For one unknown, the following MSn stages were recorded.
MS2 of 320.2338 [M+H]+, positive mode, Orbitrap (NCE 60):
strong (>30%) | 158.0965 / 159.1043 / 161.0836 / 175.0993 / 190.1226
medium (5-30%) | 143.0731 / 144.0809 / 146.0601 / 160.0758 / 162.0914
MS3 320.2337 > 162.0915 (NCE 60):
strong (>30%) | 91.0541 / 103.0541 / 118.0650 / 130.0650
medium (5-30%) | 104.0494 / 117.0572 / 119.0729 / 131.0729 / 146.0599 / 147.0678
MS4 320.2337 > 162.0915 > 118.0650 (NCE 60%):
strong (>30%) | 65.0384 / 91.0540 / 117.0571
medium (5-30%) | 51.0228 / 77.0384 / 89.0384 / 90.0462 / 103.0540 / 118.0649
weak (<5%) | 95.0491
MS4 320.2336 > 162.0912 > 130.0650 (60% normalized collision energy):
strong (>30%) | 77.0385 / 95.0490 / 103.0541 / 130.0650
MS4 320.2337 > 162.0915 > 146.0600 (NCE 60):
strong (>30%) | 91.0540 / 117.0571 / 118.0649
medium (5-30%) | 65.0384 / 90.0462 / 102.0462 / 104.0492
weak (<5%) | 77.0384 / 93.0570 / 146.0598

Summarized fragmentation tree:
C18H30N3O2+ -(C8H18N2O)-> C10H12NO+ -(C2H4O)-> C8H8N+
C18H30N3O2+ -(C8H18N2O)-> C10H12NO+ -(CH4O)-> C9H8N+
C18H30N3O2+ -(C8H18N2O)-> C10H12NO+ -(CH4)-> C9H8NO+
What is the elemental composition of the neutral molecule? C18H29N3O2. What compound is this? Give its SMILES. COc1c(N)ccc2c1CCCC(N1CCN(CCO)CC1)C2.
